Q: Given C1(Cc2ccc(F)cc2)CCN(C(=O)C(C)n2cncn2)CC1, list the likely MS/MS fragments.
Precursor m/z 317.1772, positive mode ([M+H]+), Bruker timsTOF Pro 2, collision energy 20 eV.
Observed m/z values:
- High: 192.1188 317.1778
- Mid: 220.1501 248.1452
CCS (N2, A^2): 180.1
